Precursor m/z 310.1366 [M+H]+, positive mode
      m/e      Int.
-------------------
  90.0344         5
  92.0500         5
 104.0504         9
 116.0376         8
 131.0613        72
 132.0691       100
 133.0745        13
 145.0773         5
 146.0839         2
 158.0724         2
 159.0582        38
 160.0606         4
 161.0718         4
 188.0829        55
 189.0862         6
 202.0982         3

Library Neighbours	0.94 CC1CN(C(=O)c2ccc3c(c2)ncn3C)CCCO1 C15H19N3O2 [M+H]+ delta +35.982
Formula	C15H17F2N3O2
Groups	amide; alcohol; benzene ring; piperidine; imidazole
Smiles	Cn1cnc2cc(C(=O)N3CCC(F)(F)C(CO)C3)ccc21
Instrument	Bruker timsTOF Pro 2
Collision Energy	60 eV
Ccs	173.8
